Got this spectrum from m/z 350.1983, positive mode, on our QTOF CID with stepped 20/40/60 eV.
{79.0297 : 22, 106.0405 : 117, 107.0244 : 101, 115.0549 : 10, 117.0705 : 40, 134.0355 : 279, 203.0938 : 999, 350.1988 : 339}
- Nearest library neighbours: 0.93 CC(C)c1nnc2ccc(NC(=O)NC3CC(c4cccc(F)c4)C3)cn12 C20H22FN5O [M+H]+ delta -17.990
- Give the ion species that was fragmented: [M+H]+
- Composition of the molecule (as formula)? C20H23N5O
- For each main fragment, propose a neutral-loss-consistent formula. 203.0938 C10H11N4O+; 117.0705 C9H9+
- What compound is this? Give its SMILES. CC(C)c1nnc2ccc(NC(=O)N(C)C3CCc4ccccc43)cn12
